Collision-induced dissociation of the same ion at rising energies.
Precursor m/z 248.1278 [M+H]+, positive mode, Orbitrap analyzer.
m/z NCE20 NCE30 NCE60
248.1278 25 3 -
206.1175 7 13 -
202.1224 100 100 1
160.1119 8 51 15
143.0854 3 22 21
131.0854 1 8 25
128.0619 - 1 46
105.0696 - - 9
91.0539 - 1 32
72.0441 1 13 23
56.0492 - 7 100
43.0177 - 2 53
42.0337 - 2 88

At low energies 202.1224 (C13H16NO+) dominates the spectrum; 56.0492 (C3H6N+) does so at high energies.
Fragments: 206.1175 C12H16NO2+, 202.1224 C13H16NO+, 160.1119 C11H14N+, 143.0854 C11H11+, 131.0854 C10H11+, 128.0619 C10H8+, 91.0539 C7H7+, 72.0441 C3H6NO+
Formula: C14H17NO3
Smiles: CC(=O)N1CCC(C(=O)O)(c2ccccc2)CC1
